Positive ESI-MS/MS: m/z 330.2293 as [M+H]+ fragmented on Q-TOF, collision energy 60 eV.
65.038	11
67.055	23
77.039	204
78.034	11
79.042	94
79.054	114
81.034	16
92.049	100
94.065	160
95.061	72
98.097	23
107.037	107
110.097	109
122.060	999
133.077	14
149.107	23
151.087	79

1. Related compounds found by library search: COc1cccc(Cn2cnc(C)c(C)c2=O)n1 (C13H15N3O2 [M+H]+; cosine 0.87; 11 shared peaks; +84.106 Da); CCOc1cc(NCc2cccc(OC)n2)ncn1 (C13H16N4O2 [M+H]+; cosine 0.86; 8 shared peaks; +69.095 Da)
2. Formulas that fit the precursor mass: C18H27N5O (+1.4 ppm), C17H32ClN3O (-4.2 ppm), C13H27F4N5 (+5.4 ppm), C17H31NO5 (+5.5 ppm), C18H32FNOS (+9.6 ppm); 11 CHNOPSFCl formulas within 10 ppm
3. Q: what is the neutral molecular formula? C18H27N5O
4. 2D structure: COc1cccc(CNCC2CCCN(C)C2c2ccnn2C)n1
